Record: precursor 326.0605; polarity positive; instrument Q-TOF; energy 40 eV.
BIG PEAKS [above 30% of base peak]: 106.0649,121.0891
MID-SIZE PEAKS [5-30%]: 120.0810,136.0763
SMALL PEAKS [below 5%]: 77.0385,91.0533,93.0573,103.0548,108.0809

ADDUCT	[M+H]+
FORMULA	C15H16ClNO3S
SMILES	COc1ccc(Cl)cc1S(=O)(=O)Nc1cccc(C)c1C
